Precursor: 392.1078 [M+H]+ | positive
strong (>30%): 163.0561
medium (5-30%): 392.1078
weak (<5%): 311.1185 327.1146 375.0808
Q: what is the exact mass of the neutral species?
391.1002
Proposed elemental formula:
C18H18FN3O4S
Proposed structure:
CC12CC(NC(=O)N1Cc1ccc(S(N)(=O)=O)cc1)c1cc(F)ccc1O2
Instrument:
Bruker timsTOF Pro 2
Collision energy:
20 eV
Collision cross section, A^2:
190.8
